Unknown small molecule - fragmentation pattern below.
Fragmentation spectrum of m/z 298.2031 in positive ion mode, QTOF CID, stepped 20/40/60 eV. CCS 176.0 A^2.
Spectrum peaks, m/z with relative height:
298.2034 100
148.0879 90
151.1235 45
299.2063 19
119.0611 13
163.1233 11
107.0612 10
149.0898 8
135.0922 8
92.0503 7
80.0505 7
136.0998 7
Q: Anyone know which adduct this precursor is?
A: [M+H]+
Q: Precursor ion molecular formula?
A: C17H24N5+
Q: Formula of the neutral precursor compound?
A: C17H23N5
Q: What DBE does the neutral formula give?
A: 9
Q: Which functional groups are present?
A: imidazole; pyrimidine
Q: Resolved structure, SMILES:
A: N1(c2ncnc3c2CCC3)CCc2c(nc(C(C)C)n2C)C1
